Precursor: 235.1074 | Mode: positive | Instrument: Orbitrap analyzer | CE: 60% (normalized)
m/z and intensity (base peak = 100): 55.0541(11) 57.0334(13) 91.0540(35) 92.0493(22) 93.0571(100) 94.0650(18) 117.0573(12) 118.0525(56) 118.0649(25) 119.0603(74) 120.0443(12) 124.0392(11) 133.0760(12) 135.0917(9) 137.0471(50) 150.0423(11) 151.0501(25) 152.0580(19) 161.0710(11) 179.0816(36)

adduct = [M+H]+
formula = C12H14N2O3
fragments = 179.0816 C9H11N2O2+; 151.0501 C7H7N2O2+; 137.0471 C7H7NO2+; 119.0603 C7H7N2+; 118.0649 C8H8N+; 118.0525 C7H6N2+; 93.0571 C6H7N+; 92.0493 C6H6N+
groups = carboxylic acid; lactam; aniline nitrogen; benzene ring
smiles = CC1Nc2ccc(C(=O)O)cc2NC(=O)C1C
